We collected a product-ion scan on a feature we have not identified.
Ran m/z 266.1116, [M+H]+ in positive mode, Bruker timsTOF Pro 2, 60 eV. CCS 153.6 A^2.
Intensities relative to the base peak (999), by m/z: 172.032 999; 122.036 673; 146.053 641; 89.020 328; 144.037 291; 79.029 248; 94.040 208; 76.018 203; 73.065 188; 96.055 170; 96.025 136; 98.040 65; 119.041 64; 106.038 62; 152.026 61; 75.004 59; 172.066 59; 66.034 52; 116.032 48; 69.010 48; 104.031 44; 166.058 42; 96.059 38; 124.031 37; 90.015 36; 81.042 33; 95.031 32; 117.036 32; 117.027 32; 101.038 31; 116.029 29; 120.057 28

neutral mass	265.1038
precursor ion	C10H15F3N3O2+
fragments	144.037 C5H4F2N3+; 96.055 C4H6N3+; 94.040 C4H4N3+; 79.029 C4H3N2+; 73.065 C4H9O+
formula	C10H14F3N3O2
smiles	O(C)C(CC)C(=O)Nc1[nH]nc(C(F)(F)F)c1C
name	2-methoxy-N-[4-methyl-3-(trifluoromethyl)-1H-pyrazol-5-yl]butanamide
